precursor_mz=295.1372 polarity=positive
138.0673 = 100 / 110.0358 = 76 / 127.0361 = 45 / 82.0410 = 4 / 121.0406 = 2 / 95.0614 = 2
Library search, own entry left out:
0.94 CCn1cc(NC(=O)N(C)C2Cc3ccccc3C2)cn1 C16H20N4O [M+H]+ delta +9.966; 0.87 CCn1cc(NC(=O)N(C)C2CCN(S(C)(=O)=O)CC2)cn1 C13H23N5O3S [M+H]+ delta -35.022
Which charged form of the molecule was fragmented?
[M+H]+
Monoisotopic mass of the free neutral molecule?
294.1292
Elemental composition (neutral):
C14H16F2N4O
Substructure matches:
urea; benzene ring; pyrazole; aryl fluoride
What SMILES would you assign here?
C(c1ccc(F)cc1F)N(C)C(=O)Nc1cnn(CC)c1
Known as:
1-[(2,4-difluorophenyl)methyl]-3-(1-ethyl-1H-pyrazol-4-yl)-1-methylurea
Instrument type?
Bruker timsTOF Pro 2
Collision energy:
40 eV
Collision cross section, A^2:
170.9
